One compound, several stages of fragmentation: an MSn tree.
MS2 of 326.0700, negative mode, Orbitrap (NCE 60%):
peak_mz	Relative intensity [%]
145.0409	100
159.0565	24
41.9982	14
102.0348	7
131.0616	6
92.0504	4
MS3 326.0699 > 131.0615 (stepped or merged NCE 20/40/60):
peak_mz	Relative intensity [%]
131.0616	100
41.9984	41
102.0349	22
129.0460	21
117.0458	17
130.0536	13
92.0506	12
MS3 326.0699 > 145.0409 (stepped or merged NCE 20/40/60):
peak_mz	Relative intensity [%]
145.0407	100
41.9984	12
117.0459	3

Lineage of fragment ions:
C17H13ClN3O2- -(C9H6ClNO2)-> C8H7N2-
C17H13ClN3O2- -(C9H8ClNO)-> C8H5N2O-
ADDUCT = [M-H]-
FORMULA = C17H14ClN3O2
SMILES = O=C(Cn1cnc2ccccc2c1=O)NCc1ccc(Cl)cc1
